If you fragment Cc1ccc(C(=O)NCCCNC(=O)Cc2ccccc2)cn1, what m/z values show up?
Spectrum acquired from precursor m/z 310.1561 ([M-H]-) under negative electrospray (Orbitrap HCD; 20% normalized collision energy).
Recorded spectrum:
- tall [over 30%]: 192.1133,310.1547
- medium [5 to 30%]: 41.9980,218.0924
- short [up to 5%]: 117.0337
